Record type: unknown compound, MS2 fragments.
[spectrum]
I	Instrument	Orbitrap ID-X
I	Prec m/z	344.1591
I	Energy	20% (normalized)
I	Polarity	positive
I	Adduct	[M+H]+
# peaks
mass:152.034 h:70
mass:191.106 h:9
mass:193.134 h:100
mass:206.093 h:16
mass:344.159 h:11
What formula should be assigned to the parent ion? C18H22N3O4+. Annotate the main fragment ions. 206.093 C10H12N3O2+, 193.134 C11H17N2O+, 152.034 C7H6NO3+. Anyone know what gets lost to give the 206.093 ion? C8H10O2. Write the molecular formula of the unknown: C18H21N3O4. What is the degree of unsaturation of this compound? 10. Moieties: amide, methoxy, aniline nitrogen, benzene ring, pyridine, piperazine. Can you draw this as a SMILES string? COc1cccc(N2CCN(C(=O)c3c[nH]c(=O)cc3OC)CC2)c1. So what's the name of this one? 4-methoxy-5-[4-(3-methoxyphenyl)piperazine-1-carbonyl]-1,2-dihydropyridin-2-one.
